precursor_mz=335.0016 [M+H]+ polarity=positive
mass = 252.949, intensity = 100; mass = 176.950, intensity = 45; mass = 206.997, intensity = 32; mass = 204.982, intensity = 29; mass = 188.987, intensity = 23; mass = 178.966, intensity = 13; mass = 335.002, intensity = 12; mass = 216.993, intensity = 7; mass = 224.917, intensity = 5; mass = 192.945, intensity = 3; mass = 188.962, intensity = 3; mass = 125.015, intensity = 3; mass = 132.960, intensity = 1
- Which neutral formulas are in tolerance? C9H5F6N2O3P (+0.4 ppm), C18H4ClFN2O2 (-0.6 ppm), C12H12Cl2N2O3S (-0.7 ppm), C10H14Cl2FO5P (+1.0 ppm); 55 CHNOPSFCl formulas within 5 ppm
- Formula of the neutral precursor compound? C12H12Cl2N2O3S
- Which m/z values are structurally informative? 125.015 = chlorobenzyl
- Propose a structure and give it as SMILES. CCOc1cc(Cl)c(S(=O)(=O)n2ccnc2C)cc1Cl
- Instrument: Orbitrap ID-X
- Which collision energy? NCE 30
